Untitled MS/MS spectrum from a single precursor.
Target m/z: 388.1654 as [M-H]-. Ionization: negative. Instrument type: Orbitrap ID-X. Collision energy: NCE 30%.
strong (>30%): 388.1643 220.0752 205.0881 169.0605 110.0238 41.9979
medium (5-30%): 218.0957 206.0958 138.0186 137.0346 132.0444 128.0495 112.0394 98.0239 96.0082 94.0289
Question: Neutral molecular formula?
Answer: C23H23N3O3
Question: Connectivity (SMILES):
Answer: c1c(OC)noc1CCC(=O)NCC(c1ccccc1)c1c[nH]c2ccccc12
